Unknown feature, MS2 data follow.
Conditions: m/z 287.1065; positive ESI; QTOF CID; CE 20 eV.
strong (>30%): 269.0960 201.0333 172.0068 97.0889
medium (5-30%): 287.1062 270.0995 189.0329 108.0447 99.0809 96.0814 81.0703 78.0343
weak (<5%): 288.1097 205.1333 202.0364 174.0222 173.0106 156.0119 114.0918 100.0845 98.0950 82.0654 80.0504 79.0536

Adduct [M+H]+ -> M = 287.1065 - 1.0073 = 286.0992 Da
41 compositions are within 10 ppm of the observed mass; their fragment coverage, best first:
C12H18N2O4S +1.7 ppm, 92%
C13H11FN6O +4.8 ppm, 92%
C10H12F2N6O2 +0.9 ppm, 91%
C10H20F2N2OS2 +2.5 ppm, 87%
C7H19ClN6O2S +4.7 ppm, 87%
Fragments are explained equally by C12H18N2O4S and C13H11FN6O; identified formula C12H18N2O4S (+1.7 ppm, RDBE 5).
With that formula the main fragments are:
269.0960 C12H17N2O3S+, loss of water (H2O)
201.0333 C7H9N2O3S+, loss of C5H10O
172.0068 C6H6NO3S+, loss of C6H13NO
99.0809 C6H11O+, loss of C6H8N2O3S
97.0889 C6H11N+, loss of C6H8NO4S
So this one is {1-[(2-methoxypyridin-3-yl)sulfonyl]-2-methylpyrrolidin-2-yl}methanol, C12H18N2O4S, with SMILES COc1ncccc1S(=O)(=O)N1CCCC1(C)CO.
